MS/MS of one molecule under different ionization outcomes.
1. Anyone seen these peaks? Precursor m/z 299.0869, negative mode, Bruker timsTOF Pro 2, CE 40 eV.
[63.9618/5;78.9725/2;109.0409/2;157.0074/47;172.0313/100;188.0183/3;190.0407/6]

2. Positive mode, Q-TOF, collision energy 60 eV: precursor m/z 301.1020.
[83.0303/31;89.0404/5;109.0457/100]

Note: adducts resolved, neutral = 300.0942 from 299.0869 as [M-H]-; 300.0947 from 301.1020 as [M+H]+.
1. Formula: C13H17FN2O3S
2. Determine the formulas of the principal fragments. from the [M-H]- precursor, 190.0407 C6H10N2O3S-; 172.0313 C6H8N2O2S-; 157.0074 C5H5N2O2S-; 63.9618 O2S-
3. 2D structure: CN1CC(NS(=O)(=O)Cc2cccc(F)c2)CCC1=O
